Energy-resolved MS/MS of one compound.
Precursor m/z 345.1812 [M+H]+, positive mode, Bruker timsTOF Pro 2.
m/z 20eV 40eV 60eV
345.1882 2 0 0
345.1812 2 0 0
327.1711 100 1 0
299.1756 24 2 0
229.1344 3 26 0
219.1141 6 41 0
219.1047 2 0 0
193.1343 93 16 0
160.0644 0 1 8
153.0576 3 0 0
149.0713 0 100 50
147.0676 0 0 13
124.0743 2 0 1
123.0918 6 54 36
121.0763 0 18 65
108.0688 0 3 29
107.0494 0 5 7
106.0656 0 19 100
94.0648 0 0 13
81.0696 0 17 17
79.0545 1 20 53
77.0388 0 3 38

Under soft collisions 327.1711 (C19H23N2O3+) leads; under hard collisions 106.0656 (C7H8N+) leads.
1. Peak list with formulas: 327.1711 C19H23N2O3+, 299.1756 C18H23N2O2+, 229.1344 C14H17N2O+, 219.1141 C12H15N2O2+, 193.1343 C11H17N2O+, 149.0713 C8H9N2O+, 147.0676 C9H9NO+, 123.0918 C7H11N2+
2. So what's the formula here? C19H24N2O4
3. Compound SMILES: CCCC(=O)Nc1cccc(NC(=O)C2CC=CCC2C(=O)O)c1C
